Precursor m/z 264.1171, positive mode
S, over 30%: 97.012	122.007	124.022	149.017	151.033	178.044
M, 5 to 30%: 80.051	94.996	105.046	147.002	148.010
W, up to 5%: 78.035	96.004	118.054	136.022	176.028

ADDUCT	[M+H]+
NEUTRAL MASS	263.1092
FORMULA	C13H17N3OS
FRAGMENTS	178.044 C8H8N3S+, 151.033 C7H7N2S+, 149.017 C7H5N2S+
SMILES	CCOC1(C)CN(c2ncnc3scc(C)c23)C1
INSTRUMENT	Bruker timsTOF Pro 2
COLLISION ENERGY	60 eV
CCS	159.1
